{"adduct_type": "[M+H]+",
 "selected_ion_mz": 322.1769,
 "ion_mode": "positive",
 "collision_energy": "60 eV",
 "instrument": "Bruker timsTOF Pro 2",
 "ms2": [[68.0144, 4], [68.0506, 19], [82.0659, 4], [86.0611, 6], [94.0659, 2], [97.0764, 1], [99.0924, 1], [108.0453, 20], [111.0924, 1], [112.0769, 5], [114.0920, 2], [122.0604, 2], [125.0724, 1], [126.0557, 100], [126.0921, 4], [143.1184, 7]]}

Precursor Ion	C16H24N3O4+
Formula	C16H23N3O4
Groups	amide; tertiary amine; pyridine; morpholine; pyrrolidine
Smiles	Cc1cc(O)cc(=O)n1CCC(=O)N1CC2OCCN(C)C2C1
